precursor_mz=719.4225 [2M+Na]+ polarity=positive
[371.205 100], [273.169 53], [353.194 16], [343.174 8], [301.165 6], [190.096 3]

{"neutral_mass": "348.2161", "formula": "C18H28N4O3", "fragments": "371.205 C18H28N4NaO3+, 353.194 C18H26N4NaO2+, 343.174 C16H24N4NaO3+, 273.169 C13H22N4NaO+, 190.096 C8H13N3NaO+", "groups": "amide; alcohol; piperidine", "smiles": "CC(C)N(C)c1cnn(C2CCCN(C(=O)C3(O)CCC3)C2)c(=O)c1", "name": "2-[1-(1-hydroxycyclobutanecarbonyl)piperidin-3-yl]-5-[methyl(propan-2-yl)amino]-2,3-dihydropyridazin-3-one", "instrument": "Bruker timsTOF Pro 2", "collision_energy": "60 eV", "ccs": "274.3"}
